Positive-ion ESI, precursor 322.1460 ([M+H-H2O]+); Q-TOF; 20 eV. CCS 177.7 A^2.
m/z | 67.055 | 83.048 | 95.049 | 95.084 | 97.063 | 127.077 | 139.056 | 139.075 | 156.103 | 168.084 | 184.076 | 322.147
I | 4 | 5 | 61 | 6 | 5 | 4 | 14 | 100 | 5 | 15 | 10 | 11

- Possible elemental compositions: C17H22FNO5 (+3.2 ppm), C10H25N7O2S2 (-5.4 ppm), C10H22F5N5S (-6.8 ppm), C15H22ClN5O2 (+9.1 ppm); 41 CHNOPSFCl formulas within 10 ppm
- Anyone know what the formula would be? C17H22FNO5
- Assigned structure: COc1ccc(CC(=O)NCC(C(=O)O)C2CCOCC2)cc1F
